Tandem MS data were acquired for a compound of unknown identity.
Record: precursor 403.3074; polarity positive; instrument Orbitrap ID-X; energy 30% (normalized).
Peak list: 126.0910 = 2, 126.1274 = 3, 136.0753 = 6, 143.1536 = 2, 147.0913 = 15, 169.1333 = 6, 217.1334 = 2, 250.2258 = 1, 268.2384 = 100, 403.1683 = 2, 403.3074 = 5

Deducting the [M+H]+ adduct from the precursor gives 403.3074 - 1.0073 = 402.3001 Da.
5 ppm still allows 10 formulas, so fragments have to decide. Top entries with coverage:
C20H39FN4O3 -1.2 ppm, 82%
C23H38N4O2 +1.6 ppm, 99%
C21H43N2O3P -2.5 ppm, 82%
Scoring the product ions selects C23H38N4O2 (mass error +1.6 ppm, RDBE 7).
Key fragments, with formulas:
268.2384 C15H30N3O+, loss of C8H9NO
169.1333 C9H17N2O+, loss of C14H22N2O
147.0913 C9H11N2+, loss of C14H28N2O2
136.0753 C8H10NO+, loss of C15H29N3O
126.1274 C8H16N+, loss of C15H23N3O2
ID: Cc1[nH]c(C(=O)N2CCC(CC(=O)NCCN3CCCCCC3)CC2)c(C)c1C  FORMULA: C23H38N4O2
